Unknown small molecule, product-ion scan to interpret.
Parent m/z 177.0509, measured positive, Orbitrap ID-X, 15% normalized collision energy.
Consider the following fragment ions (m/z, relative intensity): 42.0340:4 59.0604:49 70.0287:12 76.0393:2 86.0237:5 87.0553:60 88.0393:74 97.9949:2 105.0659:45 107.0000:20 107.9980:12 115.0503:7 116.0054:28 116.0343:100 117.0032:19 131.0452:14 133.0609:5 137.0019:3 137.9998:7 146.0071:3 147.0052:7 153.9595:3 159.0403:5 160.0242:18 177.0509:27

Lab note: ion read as [M+H]+, so M = 177.0509 - 1.0073 = 176.0436 Da.
Neutral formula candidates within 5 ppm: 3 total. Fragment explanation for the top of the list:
C11H6F2 -0.8 ppm, 0%
C5H8N2O5 +1.7 ppm, 80%
C6H12N2S2 -3.2 ppm, 11%
Evidence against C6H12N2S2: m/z 116.0343 is matched only by C4H6NO3+ from C5H8N2O5.
Fragment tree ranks C5H8N2O5 first (+1.7 ppm, RDBE 3).
With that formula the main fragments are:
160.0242 C5H6NO5+, loss of ammonia (H3N)
116.0343 C4H6NO3+, loss of CH3NO2
107.0000 C5HNO2+, loss of H8NO3
105.0659 C3H9N2O2+, loss of C2O3
88.0393 C3H6NO2+, loss of C2H3NO3
87.0553 C3H7N2O+, loss of C2H2O4
59.0604 C2H7N2+, loss of C3H2O5
What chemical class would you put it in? Carboxylic acids and derivatives / Amino acids, peptides, and analogues
Reported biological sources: Lathyrus sativus, Lathyrus latifolius
So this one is Dencichin, C5H8N2O5, with SMILES NC(CNC(=O)C(=O)O)C(=O)O.
